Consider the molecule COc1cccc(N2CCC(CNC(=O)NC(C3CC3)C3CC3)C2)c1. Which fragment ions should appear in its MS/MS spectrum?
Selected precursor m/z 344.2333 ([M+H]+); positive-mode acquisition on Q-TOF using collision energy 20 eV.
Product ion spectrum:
67.0546; 3 C5H7+
95.0862; 40 C7H11+
207.1500; 8 C12H19N2O+
233.1290; 100 C13H17N2O2+
262.1551; 2 C14H20N3O2+
301.2275; 4
327.2078; 5 C20H27N2O2+
344.2340; 36 C20H30N3O2+
